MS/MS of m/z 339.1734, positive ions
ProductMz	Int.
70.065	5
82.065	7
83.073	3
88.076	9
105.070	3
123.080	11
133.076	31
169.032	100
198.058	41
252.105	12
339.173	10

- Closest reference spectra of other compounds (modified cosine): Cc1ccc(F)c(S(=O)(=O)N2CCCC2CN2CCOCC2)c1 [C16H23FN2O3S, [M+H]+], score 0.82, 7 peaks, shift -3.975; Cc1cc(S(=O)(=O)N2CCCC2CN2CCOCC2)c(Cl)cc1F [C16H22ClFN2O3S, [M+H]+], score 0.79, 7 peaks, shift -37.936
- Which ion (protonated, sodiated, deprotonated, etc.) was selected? [M+H]+
- Molecule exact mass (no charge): 338.1664
- Candidate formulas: C17H26N2O3S (-0.9 ppm), C17H24ClFN4 (-3.6 ppm), C12H21F3N6O2 (-5.0 ppm); 22 CHNOPSFCl formulas within 5 ppm
- Molecular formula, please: C17H26N2O3S
- Structure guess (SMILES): c1(CC)ccc(S(=O)(=O)N2CCC(N3CCC(O)C3)CC2)cc1
- MS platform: Orbitrap ID-X
- CE: 45% (normalized)
